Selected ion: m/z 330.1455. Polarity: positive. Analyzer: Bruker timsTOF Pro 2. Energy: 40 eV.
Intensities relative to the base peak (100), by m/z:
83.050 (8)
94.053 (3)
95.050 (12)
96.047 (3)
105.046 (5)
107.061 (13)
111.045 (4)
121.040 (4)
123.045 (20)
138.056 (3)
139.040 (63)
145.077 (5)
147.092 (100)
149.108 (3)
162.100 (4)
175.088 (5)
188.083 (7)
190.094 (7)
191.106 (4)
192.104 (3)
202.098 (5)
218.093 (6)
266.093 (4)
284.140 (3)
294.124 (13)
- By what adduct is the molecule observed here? [M+H]+
- What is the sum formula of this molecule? C17H19N3O4
- Annotated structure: Cc1cc(CO)oc1C(=O)NC1CCCN(c2cccnc2)C1=O
